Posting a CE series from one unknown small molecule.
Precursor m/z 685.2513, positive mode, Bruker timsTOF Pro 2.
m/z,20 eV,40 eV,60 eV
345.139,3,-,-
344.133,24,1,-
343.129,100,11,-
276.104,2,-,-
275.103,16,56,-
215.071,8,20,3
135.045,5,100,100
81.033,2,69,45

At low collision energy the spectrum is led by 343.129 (C18H19N2O5+); at high energy, 135.045 (C8H7O2+) takes over.
Precursor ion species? [2M+H]+. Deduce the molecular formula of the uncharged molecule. C18H18N2O5. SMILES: O=C(NCc1ccc2c(c1)OCO2)C1CC(=O)N(Cc2ccco2)C1.
